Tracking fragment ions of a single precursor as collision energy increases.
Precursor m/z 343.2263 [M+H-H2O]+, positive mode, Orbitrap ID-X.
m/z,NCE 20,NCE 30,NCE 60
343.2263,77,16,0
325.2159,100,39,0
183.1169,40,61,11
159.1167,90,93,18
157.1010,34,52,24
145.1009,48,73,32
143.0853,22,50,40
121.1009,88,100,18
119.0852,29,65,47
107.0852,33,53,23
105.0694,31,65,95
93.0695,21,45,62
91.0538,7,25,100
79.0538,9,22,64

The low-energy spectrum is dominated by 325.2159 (C22H29O2+), the high-energy spectrum by 91.0538 (C7H7+).
Assign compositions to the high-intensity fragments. 325.2159 C22H29O2+; 183.1169 C14H15+; 159.1167 C12H15+; 157.1010 C12H13+; 145.1009 C11H13+; 143.0853 C11H11+; 121.1009 C9H13+; 119.0852 C9H11+. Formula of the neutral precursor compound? C22H32O4. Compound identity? Iloprost. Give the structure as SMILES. OC1CC2CC(=CCCCC(=O)O)CC2C1C=CC(O)C(C)CC#CC.
